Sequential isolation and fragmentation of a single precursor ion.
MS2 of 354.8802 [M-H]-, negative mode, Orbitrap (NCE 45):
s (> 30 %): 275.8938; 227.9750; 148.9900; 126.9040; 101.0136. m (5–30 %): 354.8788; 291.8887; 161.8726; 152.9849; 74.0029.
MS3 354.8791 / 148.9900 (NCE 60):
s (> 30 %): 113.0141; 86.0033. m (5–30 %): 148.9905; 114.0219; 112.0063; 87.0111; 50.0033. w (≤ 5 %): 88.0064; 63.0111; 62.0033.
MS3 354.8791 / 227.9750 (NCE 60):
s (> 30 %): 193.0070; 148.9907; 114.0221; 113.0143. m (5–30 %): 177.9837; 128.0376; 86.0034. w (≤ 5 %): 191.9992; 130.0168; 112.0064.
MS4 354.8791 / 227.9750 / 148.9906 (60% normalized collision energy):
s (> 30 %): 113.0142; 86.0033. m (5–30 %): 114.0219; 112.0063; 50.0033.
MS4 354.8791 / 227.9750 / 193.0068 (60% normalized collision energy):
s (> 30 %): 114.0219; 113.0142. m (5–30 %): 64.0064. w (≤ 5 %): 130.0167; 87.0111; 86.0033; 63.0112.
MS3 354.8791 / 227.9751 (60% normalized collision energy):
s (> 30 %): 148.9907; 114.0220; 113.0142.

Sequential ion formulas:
C8H5ClIN2O2S-, minus CH3IO2S gives C7H2ClN2-
C8H5ClIN2O2S-, minus I gives C8H5ClN2O2S-, minus CH3O2S gives C7H2ClN2-
C8H5ClIN2O2S-, minus I gives C8H5ClN2O2S-, minus Cl gives C8H5N2O2S-
{"formula": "C8H6ClIN2O2S", "smiles": "CS(=O)(=O)c1nc2cc(I)c(Cl)cc2[nH]1"}
